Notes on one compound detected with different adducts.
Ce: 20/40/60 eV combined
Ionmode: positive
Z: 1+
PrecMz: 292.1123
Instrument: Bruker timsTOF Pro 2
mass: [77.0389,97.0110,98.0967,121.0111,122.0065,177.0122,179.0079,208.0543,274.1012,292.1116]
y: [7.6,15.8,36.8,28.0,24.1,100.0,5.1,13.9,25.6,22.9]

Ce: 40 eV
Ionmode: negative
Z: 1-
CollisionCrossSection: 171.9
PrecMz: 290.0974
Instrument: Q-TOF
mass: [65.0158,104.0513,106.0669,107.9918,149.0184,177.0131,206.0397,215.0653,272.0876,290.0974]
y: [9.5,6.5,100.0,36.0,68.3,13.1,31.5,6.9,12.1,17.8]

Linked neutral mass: 291.1050 from 292.1123 as [M+H]+, 291.1047 from 290.0974 as [M-H]-
{"formula": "C14H17N3O2S", "fragments": "from the [M-H]- precursor, 272.0876 C14H14N3OS-, 206.0397 C9H8N3OS-, 177.0131 C8H5N2OS-, 149.0184 C7H5N2S-, 106.0669 C7H8N-", "smiles": "CN(C(=O)c1cc(-c2cccs2)n[nH]1)C1CCCC1O"}
